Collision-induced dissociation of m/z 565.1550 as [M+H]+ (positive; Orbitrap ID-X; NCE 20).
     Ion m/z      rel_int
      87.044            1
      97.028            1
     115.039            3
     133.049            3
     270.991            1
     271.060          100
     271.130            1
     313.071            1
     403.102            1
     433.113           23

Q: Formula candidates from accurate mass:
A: C21H33N4O8PS2 (0.0 ppm), C26H28O14 (-0.3 ppm), C30H26ClFN2O6 (+2.4 ppm), C18H26FN8O10P (-2.9 ppm); 390 CHNOPSFCl formulas within 5 ppm
Q: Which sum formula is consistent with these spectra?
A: C26H28O14
Q: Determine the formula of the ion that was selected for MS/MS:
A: C26H29O14+
Q: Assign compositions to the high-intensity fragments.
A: 433.113 C21H21O10+, 271.060 C15H11O5+, 133.049 C5H9O4+, 115.039 C5H7O3+
Q: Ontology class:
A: Phenylpropanoids and polyketides > Isoflavonoids > Isoflavonoid O-glycosides
Q: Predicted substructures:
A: phenol; alcohol; glycoside; benzene ring
Q: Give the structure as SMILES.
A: O=c1c(-c2ccc(O)cc2)coc2cc(OC3OC(COC4OCC(O)(CO)C4O)C(O)C(O)C3O)cc(O)c12
Q: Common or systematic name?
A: Ambocin
Q: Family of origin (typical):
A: Fabaceae
